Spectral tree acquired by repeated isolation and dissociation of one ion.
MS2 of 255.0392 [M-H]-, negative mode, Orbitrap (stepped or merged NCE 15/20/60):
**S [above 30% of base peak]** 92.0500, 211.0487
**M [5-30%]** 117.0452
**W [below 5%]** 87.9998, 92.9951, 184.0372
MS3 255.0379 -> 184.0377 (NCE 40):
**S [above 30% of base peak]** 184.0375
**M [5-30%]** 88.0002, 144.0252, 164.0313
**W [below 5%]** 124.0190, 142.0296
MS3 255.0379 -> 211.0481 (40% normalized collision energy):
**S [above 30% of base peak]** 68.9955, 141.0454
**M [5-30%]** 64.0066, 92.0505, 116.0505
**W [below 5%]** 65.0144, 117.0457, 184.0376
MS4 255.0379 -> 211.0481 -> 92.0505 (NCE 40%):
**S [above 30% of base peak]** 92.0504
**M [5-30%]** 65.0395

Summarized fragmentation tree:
C11H6F3N2O2- -(CO2)-> C10H6F3N2-
FORMULA: C11H7F3N2O2
SMILES: FC(F)(F)c1c(C(=O)O)cnn1-c1ccccc1
